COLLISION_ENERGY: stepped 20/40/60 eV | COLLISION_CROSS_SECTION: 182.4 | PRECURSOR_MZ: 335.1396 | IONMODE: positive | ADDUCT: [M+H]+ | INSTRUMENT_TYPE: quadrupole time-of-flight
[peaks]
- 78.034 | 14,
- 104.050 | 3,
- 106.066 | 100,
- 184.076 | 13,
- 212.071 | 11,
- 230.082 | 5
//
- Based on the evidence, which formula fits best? C20H18N2O3
- What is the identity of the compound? 1-(pyridin-2-yl)ethyl 5-cyclopropyl-2-phenyl-1,3-oxazole-4-carboxylate
- Propose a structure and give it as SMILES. CC(OC(=O)c1nc(-c2ccccc2)oc1C1CC1)c1ccccn1
